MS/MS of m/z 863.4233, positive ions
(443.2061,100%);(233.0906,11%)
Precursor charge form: [2M+Na]+. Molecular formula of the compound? C24H28N4O3. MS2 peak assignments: 443.2061 C24H28N4NaO3+; 233.0906 C10H14N2NaO3+. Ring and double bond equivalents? 13. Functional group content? amide; imide; benzene ring; pyrazole. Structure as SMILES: O=C(CN1C(=O)C2CCCCC2C1=O)NC1CCCc2c1cnn2Cc1ccccc1. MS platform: Bruker timsTOF Pro 2. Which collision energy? 20/40/60 eV combined. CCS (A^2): 283.7.
